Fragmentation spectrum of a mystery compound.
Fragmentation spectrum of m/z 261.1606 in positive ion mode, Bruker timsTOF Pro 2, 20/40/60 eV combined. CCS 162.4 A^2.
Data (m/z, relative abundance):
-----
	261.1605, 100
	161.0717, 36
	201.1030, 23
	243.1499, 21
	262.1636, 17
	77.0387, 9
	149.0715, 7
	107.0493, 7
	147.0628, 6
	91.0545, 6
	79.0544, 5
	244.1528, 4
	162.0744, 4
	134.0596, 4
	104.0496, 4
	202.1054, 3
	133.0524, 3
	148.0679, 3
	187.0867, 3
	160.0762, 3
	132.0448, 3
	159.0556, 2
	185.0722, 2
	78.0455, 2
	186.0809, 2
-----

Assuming [M+H]+, what neutral mass results? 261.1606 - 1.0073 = 260.1533 Da.
Mass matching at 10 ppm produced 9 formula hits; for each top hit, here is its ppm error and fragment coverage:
C12H21FN2O3 -1.1 ppm, 15%
C15H20N2O2 +3.3 ppm, 76%
C10H21ClN6 +6.5 ppm, 52%
C10H20F4N2O +8.3 ppm, 13%
C8H17FN8O +9.2 ppm, 58%
The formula C15H20N2O2 best accounts for the observed fragments, at +3.3 ppm and RDBE 7.
Peak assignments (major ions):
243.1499 C15H19N2O+, loss of water (H2O)
201.1030 C12H13N2O+, loss of C3H8O
161.0717 C9H9N2O+, loss of C6H12O
149.0715 C8H9N2O+, loss of C7H12O
77.0387 C6H5+, loss of C9H16N2O2; phenyl
Best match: Cc1ccc2oc(N3CC(C)C(O)C(C)C3)nc2c1 [C15H20N2O2]
